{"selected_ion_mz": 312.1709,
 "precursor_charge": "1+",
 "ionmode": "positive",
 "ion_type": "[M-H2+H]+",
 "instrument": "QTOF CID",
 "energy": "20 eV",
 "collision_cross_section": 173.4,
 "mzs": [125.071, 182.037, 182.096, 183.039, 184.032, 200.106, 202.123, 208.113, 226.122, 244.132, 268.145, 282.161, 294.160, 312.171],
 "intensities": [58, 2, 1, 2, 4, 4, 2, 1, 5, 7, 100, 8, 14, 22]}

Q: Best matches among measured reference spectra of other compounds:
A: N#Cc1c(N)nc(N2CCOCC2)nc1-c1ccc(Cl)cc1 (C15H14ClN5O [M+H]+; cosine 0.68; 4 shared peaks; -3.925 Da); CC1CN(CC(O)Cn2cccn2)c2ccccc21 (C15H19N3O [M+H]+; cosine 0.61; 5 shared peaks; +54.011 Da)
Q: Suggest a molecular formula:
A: C18H23N3O2
Q: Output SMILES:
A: OC(CN1CC2(CCOCC2)c2ccccc21)Cn1cccn1
Q: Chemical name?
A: 1-{1,2-dihydrospiro[indole-3,4'-oxan]-1-yl}-3-(1H-pyrazol-1-yl)propan-2-ol
